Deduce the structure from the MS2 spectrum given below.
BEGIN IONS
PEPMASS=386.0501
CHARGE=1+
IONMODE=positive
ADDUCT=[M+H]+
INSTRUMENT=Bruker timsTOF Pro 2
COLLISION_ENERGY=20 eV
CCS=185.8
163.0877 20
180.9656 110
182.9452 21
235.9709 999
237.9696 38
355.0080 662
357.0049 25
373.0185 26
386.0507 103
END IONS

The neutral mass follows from [M+H]+ as 386.0501 - 1.0073 = 385.0428 Da.
Elemental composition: C18H16BrN3O2, +0.6 ppm, RDBE 12.
My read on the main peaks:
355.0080 C17H12BrN2O2+, loss of methylamine (CH5N)
235.9709 C10H7BrNO+, loss of C8H10N2O
Possible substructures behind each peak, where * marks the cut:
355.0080 *C(=O)c1cccc(NCc2ncc(-c3cccc(Br)c3)o2)c1
235.9709 *Cc1ncc(-c2cccc(Br)c2)o1
What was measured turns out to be CNC(=O)c1cccc(NCc2ncc(-c3cccc(Br)c3)o2)c1, i.e. C18H16BrN3O2.
